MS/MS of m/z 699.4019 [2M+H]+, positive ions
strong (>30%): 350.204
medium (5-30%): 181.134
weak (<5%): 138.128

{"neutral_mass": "349.1966", "formula": "C19H25F2N3O", "smiles": "CN1C2CCCC1CC(NC(=O)NC1CC1c1cccc(F)c1F)C2", "instrument": "Bruker timsTOF Pro 2", "collision_energy": "20/40/60 eV combined", "ccs": "267.9"}
